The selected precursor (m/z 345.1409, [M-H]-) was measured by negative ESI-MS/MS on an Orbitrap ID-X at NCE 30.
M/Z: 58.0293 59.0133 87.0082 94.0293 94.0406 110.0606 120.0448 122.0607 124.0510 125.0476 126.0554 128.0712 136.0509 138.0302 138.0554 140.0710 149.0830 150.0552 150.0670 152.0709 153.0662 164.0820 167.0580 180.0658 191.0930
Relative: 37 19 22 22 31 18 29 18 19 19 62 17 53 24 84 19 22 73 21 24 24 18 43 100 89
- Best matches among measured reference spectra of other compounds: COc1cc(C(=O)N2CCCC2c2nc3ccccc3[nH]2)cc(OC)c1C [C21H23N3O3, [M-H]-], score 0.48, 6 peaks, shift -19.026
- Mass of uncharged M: 346.1488
- Formula: C13H22N4O7
- What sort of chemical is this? Organic acids and derivatives > Carboxylic acids and derivatives > Carboxylic acid derivatives
- SMILES: COC(C(O)CO)C1OC(C(=O)O)=CC(N=C(N)N)C1NC(C)=O
- Common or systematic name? Laninamivir
